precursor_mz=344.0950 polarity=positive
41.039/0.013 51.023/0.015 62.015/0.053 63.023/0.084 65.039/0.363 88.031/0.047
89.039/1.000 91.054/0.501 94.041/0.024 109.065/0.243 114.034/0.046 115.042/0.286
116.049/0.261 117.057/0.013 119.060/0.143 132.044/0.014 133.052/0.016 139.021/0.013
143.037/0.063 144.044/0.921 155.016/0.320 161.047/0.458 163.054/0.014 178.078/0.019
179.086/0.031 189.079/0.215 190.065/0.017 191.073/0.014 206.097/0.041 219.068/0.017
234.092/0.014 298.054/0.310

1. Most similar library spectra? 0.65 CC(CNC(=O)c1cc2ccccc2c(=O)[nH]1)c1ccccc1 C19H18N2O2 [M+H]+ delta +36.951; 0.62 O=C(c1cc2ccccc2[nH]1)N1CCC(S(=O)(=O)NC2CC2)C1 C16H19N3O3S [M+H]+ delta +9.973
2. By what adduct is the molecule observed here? [M+H]+
3. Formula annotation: C18H17NO4S
4. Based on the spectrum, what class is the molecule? Indoles and derivatives / Indolecarboxylic acids and derivatives
5. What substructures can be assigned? ester, benzene ring, indole
6. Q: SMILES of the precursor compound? C(C)OC(=O)c1cc2ccccc2n1S(=O)(=O)c1ccc(C)cc1
7. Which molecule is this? NOD-IN-1
8. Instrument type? Orbitrap ID-X, MSn scans merged into one pseudo-MS2
9. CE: merged NCE 15/20/40/60
